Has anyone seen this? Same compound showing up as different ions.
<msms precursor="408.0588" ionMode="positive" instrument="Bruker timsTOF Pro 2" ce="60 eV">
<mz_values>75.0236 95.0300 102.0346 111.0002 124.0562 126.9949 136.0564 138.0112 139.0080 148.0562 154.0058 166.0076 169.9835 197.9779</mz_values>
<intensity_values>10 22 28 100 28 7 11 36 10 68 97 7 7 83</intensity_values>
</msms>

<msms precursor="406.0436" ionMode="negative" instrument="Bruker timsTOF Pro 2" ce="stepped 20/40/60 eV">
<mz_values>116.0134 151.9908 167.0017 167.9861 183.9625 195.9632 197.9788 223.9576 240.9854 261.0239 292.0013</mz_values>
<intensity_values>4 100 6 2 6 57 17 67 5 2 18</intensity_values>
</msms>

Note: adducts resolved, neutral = 407.0515 from 408.0588 as [M+H]+; 407.0509 from 406.0436 as [M-H]-.
{"formula": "C18H15ClFN3O3S", "fragments": "from the [M-H]- precursor, 223.9576 C9H3ClNO2S-; 197.9788 C8H5ClNOS-; 195.9632 C8H3ClNOS-; 183.9625 C7H3ClNOS-; 151.9908 C7H3ClNO-", "smiles": "NC(=O)CCN(C(=O)CSc1nc2cc(Cl)ccc2o1)c1ccc(F)cc1"}
